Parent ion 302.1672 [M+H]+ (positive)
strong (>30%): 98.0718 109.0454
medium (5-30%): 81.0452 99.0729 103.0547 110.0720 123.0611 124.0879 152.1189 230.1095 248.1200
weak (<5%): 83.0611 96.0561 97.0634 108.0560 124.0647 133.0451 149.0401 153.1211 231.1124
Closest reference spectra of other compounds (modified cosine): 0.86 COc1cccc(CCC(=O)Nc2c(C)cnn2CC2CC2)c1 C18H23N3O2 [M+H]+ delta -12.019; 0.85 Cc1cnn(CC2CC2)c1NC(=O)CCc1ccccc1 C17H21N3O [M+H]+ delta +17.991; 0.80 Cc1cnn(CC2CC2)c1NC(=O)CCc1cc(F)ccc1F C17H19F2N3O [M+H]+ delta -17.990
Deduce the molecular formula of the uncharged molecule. C17H20FN3O
For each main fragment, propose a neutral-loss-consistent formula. 230.1095 C13H13FN3+; 109.0454 C7H6F+; 98.0718 C4H8N3+
What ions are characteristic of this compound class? 109.0454 = fluorobenzyl
Elucidated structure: Cc1cnn(CC2CC2)c1NC(=O)CCc1ccc(F)cc1
Which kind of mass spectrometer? Bruker timsTOF Pro 2
Which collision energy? 40 eV
CCS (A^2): 169.6
